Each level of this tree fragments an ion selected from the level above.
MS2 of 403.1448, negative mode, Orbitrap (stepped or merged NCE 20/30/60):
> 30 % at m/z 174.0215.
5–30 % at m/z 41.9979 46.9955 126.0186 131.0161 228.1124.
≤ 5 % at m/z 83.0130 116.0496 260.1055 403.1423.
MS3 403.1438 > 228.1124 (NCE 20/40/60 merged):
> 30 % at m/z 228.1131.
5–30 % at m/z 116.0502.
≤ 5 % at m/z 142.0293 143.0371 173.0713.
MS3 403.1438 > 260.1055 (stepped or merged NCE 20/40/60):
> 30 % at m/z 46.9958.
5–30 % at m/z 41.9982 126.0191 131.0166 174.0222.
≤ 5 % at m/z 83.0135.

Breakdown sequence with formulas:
C19H23N4O4S- -(C6H9NO3S)-> C13H14N3O-
What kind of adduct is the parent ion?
[M-H]-
Deduce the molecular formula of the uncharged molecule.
C19H24N4O4S
Report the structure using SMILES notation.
CSCCC(NC(=O)N1CCN(C(=O)c2c[nH]c3ccccc23)CC1)C(=O)O
